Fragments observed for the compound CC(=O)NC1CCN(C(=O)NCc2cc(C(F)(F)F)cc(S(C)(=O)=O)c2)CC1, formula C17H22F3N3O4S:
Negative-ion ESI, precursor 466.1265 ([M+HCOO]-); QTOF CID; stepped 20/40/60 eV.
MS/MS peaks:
intense, 30-100% at m/z 141.103 420.122.
moderate, 5-30% at m/z 223.005 278.011.
faint, 0-5% at m/z 160.014 199.025 259.012 466.125.
Collision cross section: 197.3
